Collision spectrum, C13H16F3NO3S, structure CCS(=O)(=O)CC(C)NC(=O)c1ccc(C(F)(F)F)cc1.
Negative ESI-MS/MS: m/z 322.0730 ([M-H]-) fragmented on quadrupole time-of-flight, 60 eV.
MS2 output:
{63.963, 100} <O2S->;{78.986, 47} <CH3O2S->;{93.000, 3};{93.003, 5} <C2H5O2S->;{145.027, 7} <C7H4F3->
